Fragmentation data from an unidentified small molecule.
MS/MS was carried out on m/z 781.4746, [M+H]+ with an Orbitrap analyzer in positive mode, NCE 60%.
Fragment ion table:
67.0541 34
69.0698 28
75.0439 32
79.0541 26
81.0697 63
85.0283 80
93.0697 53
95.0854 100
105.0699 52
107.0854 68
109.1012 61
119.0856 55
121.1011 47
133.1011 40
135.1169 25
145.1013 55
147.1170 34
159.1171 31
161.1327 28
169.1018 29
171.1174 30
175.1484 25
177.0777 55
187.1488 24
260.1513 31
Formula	C42H68O13
Smiles	CC1OC(OC2CCC3(C)C(CCC4(C)C3C=CC35OCC6(CCC(C)(C)CC63)C(O)CC45C)C2(C)CO)C(O)C(OC2OC(CO)C(O)C(O)C2O)C1O
